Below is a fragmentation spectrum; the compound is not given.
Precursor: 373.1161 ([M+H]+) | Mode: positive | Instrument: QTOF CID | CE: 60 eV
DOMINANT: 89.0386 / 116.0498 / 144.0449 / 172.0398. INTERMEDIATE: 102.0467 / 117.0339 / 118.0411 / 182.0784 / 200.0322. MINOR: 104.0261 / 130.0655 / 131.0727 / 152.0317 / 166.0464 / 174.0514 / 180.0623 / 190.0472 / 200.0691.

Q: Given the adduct [M+H]+, what is the neutral mass? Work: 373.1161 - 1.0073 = 372.1088 Da.
We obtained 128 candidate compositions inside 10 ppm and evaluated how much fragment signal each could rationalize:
C15H21N2O7P +0.5 ppm, 100%
C20H15F3N2O2 +0.7 ppm, 100%
C13H15F3N8S -1.1 ppm, 100%
C12H18Cl2N10 -1.3 ppm, 100%
C18H12N8O2 +1.3 ppm, 100%
No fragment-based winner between C20H15F3N2O2 and C12H18Cl2N10; C20H15F3N2O2 is assigned (+0.7 ppm, RDBE 13).
What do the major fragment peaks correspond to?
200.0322 C9H5F3NO+, loss of C11H11NO
172.0398 C10H6NO2+, loss of C10H10F3N
144.0449 C9H6NO+, loss of C11H10F3NO
117.0339 C8H5O+, loss of C12H11F3N2O
116.0498 C8H6N+, loss of C12H10F3NO2
102.0467 C8H6+, loss of C12H10F3N2O2
89.0386 C7H5+, loss of C13H11F3N2O2
Final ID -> O=C(c1ccc(-c2cnco2)cc1)N1CCCc2cc(C(F)(F)F)ccc21 | C20H15F3N2O2
